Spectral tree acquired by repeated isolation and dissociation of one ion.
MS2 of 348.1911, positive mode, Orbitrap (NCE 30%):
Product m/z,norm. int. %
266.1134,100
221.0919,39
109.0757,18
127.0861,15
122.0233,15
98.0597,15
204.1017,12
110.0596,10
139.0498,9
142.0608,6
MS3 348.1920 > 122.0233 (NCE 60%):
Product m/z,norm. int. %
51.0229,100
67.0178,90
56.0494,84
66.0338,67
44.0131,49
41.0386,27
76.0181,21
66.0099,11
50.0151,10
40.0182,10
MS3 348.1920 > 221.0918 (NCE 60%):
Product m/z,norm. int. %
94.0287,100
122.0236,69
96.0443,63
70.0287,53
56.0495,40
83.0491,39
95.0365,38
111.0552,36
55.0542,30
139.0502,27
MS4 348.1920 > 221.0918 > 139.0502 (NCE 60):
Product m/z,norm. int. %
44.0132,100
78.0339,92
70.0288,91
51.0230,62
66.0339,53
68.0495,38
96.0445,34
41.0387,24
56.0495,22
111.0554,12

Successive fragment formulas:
C18H26N3O4+ -(C12H22N2O2)-> C6H4NO2+
C18H26N3O4+ -(C7H13NO)-> C11H13N2O3+ -(C5H6O)-> C6H7N2O2+
What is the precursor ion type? [M+H]+. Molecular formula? C18H25N3O4. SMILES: NC(=O)C1(O)CCN(C(=O)c2ccnc(OC3CCCCC3)c2)CC1.
